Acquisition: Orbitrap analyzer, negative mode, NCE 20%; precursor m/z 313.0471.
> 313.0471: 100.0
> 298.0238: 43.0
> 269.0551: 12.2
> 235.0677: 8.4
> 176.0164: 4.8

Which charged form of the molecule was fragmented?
[M-H]-
Mass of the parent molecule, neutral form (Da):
314.0548
Suggest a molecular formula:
C16H14N2OS2
Annotate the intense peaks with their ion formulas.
298.0238 C15H10N2OS2-
Loss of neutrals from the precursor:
CH3 (a methyl radical) to 298.0238
Inferred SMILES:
c12cc(NC(=O)c3ccccc3C)ccc1nc(SC)s2
Annotated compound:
2-methyl-N-[2-(methylsulfanyl)-1,3-benzothiazol-6-yl]benzamide
